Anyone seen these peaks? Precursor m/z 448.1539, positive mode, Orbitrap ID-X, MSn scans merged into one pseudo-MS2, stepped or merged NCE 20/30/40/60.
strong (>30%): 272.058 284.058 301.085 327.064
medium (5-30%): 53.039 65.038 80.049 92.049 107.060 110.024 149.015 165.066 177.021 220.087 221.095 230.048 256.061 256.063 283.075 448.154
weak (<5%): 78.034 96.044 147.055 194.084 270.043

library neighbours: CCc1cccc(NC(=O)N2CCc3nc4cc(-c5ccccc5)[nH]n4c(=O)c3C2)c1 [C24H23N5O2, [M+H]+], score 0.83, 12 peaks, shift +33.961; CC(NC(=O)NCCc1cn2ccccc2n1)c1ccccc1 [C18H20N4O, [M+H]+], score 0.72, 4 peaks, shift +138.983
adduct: [M+H]+
formula: C24H22ClN5O2
fragments: 327.064 C16H12ClN4O2+; 284.058 C15H11ClN3O+; 272.058 C14H11ClN3O+
smiles: CCc1ccc(NC(=O)N2CCc3nc4cc(-c5ccccc5Cl)[nH]n4c(=O)c3C2)cc1
